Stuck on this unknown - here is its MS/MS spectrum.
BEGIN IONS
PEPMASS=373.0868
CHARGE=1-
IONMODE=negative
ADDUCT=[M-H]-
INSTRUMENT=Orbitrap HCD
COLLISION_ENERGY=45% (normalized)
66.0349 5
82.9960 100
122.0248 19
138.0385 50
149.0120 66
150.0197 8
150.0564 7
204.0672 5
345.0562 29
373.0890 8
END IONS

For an [M-H]- ion, the uncharged species has mass 373.0868 + 1.0073 = 374.0941 Da.
Accurate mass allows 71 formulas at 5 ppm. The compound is C18H18N2O5S (+1.2 ppm, 11 rings plus double bonds).
Fragment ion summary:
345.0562 C16H13N2O5S-, loss of ethylene (C2H4)
150.0564 C8H8NO2-, loss of C10H9NO3S
150.0197 C7H4NO3-, loss of C11H13NO2S
149.0120 C7H3NO3-, loss of C11H14NO2S
138.0385 C7H8NS-, loss of C11H9NO5
122.0248 C6H4NO2-, loss of C12H13NO3S
82.9960 C4H3S-, loss of C14H14N2O5
Fragment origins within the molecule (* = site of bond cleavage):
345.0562 *Oc1ccc(NC(=O)C2COCC(=O)N2Cc2cccs2)cc1O*
150.0564 *Nc1ccc2c(c1)OCCO2
82.9960 *c1cccs1
Output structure O=C(Nc1ccc2c(c1)OCCO2)C1COCC(=O)N1Cc1cccs1, formula C18H18N2O5S.
